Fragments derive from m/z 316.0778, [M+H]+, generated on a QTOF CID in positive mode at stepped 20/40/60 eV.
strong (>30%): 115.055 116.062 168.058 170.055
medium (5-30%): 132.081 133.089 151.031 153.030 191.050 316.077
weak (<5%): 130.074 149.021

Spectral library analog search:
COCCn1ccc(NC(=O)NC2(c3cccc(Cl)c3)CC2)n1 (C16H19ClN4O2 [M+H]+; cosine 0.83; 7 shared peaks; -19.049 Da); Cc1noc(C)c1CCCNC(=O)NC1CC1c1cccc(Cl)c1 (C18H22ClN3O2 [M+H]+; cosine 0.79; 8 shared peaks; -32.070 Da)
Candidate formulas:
C14H18ClNO3S (+3.0 ppm), C12H9N7O4 (-3.4 ppm), C10H8F3N7O2 (+4.3 ppm); 60 CHNOPSFCl formulas within 10 ppm
What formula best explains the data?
C14H18ClNO3S
Assign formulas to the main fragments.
168.058 C9H11ClN+; 116.062 C9H8+; 115.055 C9H7+
Predicted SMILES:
CCCS(=O)(=O)CC(=O)NC1CC1c1cccc(Cl)c1
What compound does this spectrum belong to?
N-[2-(3-chlorophenyl)cyclopropyl]-2-(propane-1-sulfonyl)acetamide
